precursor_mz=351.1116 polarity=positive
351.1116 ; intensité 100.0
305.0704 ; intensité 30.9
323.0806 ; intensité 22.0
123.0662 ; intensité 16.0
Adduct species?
[M+H]+
Composition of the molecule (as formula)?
C15H18N4O4S
MS2 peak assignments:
323.0806 C13H15N4O4S+; 305.0704 C13H13N4O3S+; 123.0662 C5H7N4+
Which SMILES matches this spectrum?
CCOC(=O)c1cc(S(=O)(=O)N2CCn3cnnc3C2)ccc1C
MS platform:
Orbitrap ID-X
Energy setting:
NCE 20
